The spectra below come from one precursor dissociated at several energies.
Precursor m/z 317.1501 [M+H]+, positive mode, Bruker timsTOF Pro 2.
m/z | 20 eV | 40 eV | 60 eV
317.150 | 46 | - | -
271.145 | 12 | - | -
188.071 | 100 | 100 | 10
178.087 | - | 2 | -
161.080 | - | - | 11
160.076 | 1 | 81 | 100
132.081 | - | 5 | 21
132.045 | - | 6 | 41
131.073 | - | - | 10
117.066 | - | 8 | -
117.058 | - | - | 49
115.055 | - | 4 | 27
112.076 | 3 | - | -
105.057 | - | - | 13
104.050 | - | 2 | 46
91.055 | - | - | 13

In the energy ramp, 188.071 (C11H10NO2+) starts as the base peak and 160.076 (C10H10NO+) ends as it.
{"fragments": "271.145 C16H19N2O2+; 188.071 C11H10NO2+; 160.076 C10H10NO+; 132.081 C9H10N+; 132.045 C8H6NO+; 131.073 C9H9N+; 117.058 C8H7N+; 115.055 C9H7+", "formula": "C17H20N2O4", "name": "3-methyl-1-[3-(2-oxopyrrolidin-1-yl)benzoyl]pyrrolidine-3-carboxylic acid", "smiles": "CC1(C(=O)O)CCN(C(=O)c2cccc(N3CCCC3=O)c2)C1"}
